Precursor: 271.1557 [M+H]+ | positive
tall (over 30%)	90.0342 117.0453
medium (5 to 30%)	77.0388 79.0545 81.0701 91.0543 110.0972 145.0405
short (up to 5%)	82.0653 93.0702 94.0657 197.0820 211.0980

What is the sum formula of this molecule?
C15H18N4O
Ion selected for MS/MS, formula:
C15H19N4O+
What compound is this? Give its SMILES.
O=C(NC12CCCC1CNC2)c1cc2cccn2cn1
Which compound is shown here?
rac-N-[(3aR,6aS)-octahydrocyclopenta[c]pyrrol-3a-yl]pyrrolo[1,2-c]pyrimidine-3-carboxamide
MS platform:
Bruker timsTOF Pro 2
Energy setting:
60 eV
CCS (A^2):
165.1
